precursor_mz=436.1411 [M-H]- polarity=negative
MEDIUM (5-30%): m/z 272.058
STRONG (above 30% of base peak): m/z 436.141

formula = C22H20FN5O4
smiles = COc1ccc(CCNc2ncc3c(=O)n(-c4cccc(F)c4)c(=O)[nH]c3n2)cc1OC
instrument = Orbitrap ID-X
collision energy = 20% (normalized)
